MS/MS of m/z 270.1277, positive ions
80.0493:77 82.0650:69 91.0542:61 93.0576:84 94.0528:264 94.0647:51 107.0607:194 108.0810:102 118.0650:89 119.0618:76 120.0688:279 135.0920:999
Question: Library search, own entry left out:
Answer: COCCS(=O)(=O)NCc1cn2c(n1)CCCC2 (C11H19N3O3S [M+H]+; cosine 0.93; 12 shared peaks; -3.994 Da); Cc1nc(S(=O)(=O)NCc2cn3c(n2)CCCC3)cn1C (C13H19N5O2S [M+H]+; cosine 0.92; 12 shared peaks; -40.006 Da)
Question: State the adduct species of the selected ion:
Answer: [M+H]+
Question: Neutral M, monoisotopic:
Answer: 269.1198
Question: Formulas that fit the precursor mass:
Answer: C12H16F5N (+0.5 ppm), C12H19N3O2S (+2.3 ppm), C11H24ClNO2S (-4.5 ppm); 18 CHNOPSFCl formulas within 10 ppm
Question: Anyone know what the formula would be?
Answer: C12H19N3O2S
Question: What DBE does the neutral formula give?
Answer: 5
Question: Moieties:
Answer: sulfonamide; imidazole
Question: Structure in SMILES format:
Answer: CN(Cc1cn2c(n1)CCCC2)S(=O)(=O)C1CC1
Question: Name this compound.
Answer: N-({5H,6H,7H,8H-imidazo[1,2-a]pyridin-2-yl}methyl)-N-methylcyclopropanesulfonamide
Question: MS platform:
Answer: Bruker timsTOF Pro 2
Question: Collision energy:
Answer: 60 eV
Question: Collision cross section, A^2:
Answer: 159.9
